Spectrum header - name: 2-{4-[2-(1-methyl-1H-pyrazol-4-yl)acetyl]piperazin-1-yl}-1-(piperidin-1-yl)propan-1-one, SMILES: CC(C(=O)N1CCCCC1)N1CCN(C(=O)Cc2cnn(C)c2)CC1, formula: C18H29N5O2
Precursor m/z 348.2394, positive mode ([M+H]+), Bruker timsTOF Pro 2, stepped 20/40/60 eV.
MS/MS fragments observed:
|m/z|Relative|Ion|
|:---|:---|:---|
|70.066|7|C4H8N+|
|95.061|33|C5H7N2+|
|98.084|3|C5H10N2+|
|113.108|37|C6H13N2+|
|166.098|4|C8H12N3O+|
|192.114|11|C10H14N3O+|
|235.156|100|C12H19N4O+|
|348.240|38|C18H30N5O2+|
